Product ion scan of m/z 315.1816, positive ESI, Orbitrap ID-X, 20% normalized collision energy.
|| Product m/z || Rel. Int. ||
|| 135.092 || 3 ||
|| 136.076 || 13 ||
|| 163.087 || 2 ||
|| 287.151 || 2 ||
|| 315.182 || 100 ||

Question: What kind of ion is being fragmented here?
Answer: [M+H]+
Question: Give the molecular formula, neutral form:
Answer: C17H22N4O2
Question: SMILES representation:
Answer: CCOc1ncccc1CNC(=O)C1CCc2nc(C)[nH]c2C1
